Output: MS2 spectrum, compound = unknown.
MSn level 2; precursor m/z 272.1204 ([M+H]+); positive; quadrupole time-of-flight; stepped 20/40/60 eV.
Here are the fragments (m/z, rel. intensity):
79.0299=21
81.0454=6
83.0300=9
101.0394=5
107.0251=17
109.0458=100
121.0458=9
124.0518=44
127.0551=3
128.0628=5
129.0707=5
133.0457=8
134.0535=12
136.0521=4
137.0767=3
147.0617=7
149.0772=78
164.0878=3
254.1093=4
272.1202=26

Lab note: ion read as [M+H]+, so M = 272.1204 - 1.0073 = 271.1131 Da.
Only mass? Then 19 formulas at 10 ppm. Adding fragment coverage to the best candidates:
C12H15F2N3O2 -0.4 ppm, 99%
C13H19FNO2P -2.3 ppm, 85%
C15H14FN3O +3.8 ppm, 100%
C12H18FN3OS -8.6 ppm, 98%
C8H11F2N9 +9.5 ppm, 80%
C15H14FN3O was retained as the molecular formula: +3.8 ppm, RDBE 10, best fragment agreement.
Taking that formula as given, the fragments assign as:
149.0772 C10H10F+, loss of C5H5N3O
134.0535 C9H7F+, loss of C6H8N3O
124.0518 C5H6N3O+, loss of C10H9F
109.0458 C7H6F+, loss of C8H9N3O; fluorobenzyl
107.0251 C5H3N2O+, loss of C10H12FN
Putative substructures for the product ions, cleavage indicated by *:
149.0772 *CC1(c2ccc(F)cc2)CC1
134.0535 *C1(c2ccc(F)cc2)CC1
124.0518 *NC(=O)c1cnccn1
107.0251 *C(=O)c1cnccn1
Structure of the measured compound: N-{[1-(4-fluorophenyl)cyclopropyl]methyl}pyrazine-2-carboxamide, C15H14FN3O, O=C(NCC1(c2ccc(F)cc2)CC1)c1cnccn1.
Other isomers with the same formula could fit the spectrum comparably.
